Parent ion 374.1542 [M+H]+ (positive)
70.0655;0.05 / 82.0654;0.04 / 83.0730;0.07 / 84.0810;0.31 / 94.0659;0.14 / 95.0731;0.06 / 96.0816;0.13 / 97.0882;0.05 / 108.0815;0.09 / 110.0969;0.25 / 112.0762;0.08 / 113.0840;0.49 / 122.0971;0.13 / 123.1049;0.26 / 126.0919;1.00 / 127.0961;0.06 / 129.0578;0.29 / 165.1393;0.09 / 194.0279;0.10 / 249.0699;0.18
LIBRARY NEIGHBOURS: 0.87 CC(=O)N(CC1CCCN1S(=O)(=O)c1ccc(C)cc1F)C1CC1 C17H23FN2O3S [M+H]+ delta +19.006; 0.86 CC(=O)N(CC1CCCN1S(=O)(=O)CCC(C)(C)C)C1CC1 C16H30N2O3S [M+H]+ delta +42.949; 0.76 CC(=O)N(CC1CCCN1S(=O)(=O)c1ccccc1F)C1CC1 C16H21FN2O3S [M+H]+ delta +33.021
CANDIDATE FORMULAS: C19H23N3O3S (+2.4 ppm), C18H25ClFNO4 (+3.5 ppm), C14H27ClF2N3O2P (-7.6 ppm), C11H22ClF2N7O3 (+7.6 ppm); 84 CHNOPSFCl formulas within 10 ppm
FORMULA: C19H23N3O3S
FRAGMENTS: 249.0699 C12H13N2O2S+; 129.0578 C9H7N+; 126.0919 C7H12NO+; 123.1049 C8H13N+; 113.0840 C6H11NO+; 110.0969 C7H12N+; 94.0659 C6H8N+; 84.0810 C5H10N+
SMILES: CC(=O)N(CC1CCCN1S(=O)(=O)c1cccc2cnccc12)C1CC1
INSTRUMENT: Bruker timsTOF Pro 2
COLLISION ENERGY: 40 eV
CCS: 183.9
